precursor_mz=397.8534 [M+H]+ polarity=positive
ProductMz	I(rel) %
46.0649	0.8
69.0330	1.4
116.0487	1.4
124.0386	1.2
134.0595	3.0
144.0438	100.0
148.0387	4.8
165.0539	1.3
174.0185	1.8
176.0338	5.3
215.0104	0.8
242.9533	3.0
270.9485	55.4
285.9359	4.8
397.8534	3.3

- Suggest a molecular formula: C9H5I2NO
- Write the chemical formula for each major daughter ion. 270.9485 C9H6INO+, 144.0438 C9H6NO+
- What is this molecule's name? iodoquinol
- Connectivity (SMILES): Oc1c(I)cc(I)c2cccnc12
- Instrument: Orbitrap ID-X
- Energy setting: NCE 45
